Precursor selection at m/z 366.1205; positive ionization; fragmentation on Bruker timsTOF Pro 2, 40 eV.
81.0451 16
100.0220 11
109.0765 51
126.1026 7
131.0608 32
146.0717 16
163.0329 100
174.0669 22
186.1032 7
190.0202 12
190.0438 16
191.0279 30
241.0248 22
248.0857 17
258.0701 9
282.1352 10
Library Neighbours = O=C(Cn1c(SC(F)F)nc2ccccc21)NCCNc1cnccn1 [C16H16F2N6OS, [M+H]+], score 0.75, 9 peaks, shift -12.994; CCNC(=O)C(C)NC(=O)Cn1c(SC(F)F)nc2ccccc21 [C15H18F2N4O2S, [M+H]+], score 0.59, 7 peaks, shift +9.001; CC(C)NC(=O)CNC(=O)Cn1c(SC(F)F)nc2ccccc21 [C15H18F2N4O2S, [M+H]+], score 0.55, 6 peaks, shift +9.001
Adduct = [M+H]+
Formula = C16H17F2N5OS
Precursor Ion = C16H18F2N5OS+
Fragments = 248.0857 C12H14N3OS+, 241.0248 C10H7F2N2OS+, 191.0279 C9H7N2OS+, 174.0669 C9H8N3O+, 163.0329 C8H7N2S+, 131.0608 C8H7N2+, 109.0765 C6H9N2+, 81.0451 C4H5N2+
Smiles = CC(Cn1cccn1)NC(=O)Cn1c(SC(F)F)nc2ccccc21
